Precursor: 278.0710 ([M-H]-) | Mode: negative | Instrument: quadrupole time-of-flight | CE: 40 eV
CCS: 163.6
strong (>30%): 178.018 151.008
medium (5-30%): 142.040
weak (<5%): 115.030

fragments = 178.018 C8H5ClN3-; 142.040 C8H4N3-
formula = C13H14ClN3O2
rdbe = 8
groups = ester; aniline nitrogen; benzene ring; pyrimidine; aryl chloride
smiles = CCOC(=O)CCNc1ncnc2cc(Cl)ccc12
name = ethyl 3-[(7-chloroquinazolin-4-yl)amino]propanoate
